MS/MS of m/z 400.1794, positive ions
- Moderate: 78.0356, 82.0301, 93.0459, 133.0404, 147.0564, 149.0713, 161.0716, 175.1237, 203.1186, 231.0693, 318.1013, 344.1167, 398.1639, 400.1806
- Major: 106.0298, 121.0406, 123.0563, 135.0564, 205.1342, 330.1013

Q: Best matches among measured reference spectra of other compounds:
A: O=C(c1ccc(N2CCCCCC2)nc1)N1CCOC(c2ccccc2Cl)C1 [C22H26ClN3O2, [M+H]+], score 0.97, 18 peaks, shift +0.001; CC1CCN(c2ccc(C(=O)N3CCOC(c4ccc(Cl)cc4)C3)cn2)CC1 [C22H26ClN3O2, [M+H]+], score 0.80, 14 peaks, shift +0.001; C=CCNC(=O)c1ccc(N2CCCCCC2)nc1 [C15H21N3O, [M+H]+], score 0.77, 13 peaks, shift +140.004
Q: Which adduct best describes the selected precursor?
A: [M+H]+
Q: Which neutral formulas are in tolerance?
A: C12H26F5N5O2S (-1.5 ppm), C22H26ClN3O2 (+1.9 ppm), C14H27ClF5N3O2 (+2.3 ppm), C11H26ClN9O5 (-6.1 ppm), C12H30ClN9S2 (-8.2 ppm); 87 CHNOPSFCl formulas within 10 ppm
Q: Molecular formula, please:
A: C22H26ClN3O2
Q: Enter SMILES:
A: O=C(c1ccc(N2CCCCCC2)nc1)N1CCOC(c2ccc(Cl)cc2)C1
Q: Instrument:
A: Bruker timsTOF Pro 2
Q: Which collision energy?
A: 60 eV
Q: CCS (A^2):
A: 199.0
